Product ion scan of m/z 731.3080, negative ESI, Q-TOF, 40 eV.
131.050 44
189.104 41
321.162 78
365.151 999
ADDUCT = [2M-H]-
FORMULA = C21H22N2O4
SMILES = C1CN(C(=O)Cc2ccccc2C)CCN1C(=O)c1ccc(C(=O)O)cc1
